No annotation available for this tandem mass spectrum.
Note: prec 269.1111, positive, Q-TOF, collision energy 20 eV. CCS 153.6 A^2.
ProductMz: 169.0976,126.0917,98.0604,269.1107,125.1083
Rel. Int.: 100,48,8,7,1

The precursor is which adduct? [M+H]+
Molecular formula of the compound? C10H15F3N2O3
Proposed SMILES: O=C(NCCCN1CCCC1=O)OCC(F)(F)F
